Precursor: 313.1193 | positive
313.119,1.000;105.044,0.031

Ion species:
[M+H]+
Which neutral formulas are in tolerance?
C10H13F5N6 (-0.5 ppm), C10H22ClN4O3P (+0.7 ppm), C18H12N6 (-1.0 ppm), C17H22ClFS (+1.7 ppm), C8H21N6O3PS (-4.2 ppm); 23 CHNOPSFCl formulas within 5 ppm
What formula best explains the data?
C18H12N6
Classification:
Pyridines and derivatives
List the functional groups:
pyridine
Please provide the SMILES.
c1ccc(-c2nc(-c3ccccn3)nc(-c3ccccn3)n2)nc1
Instrument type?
Orbitrap ID-X
Collision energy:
NCE 20
